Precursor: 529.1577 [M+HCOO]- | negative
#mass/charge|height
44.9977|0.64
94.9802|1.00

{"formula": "C24H28N4O3S2", "smiles": "c12nc(N3CCN(C(=O)c4ccc(S(=O)(=O)N5CCCC5)cc4)CC3)sc1c(C)ccc2C", "instrument": "Orbitrap ID-X", "collision_energy": "NCE 60%"}
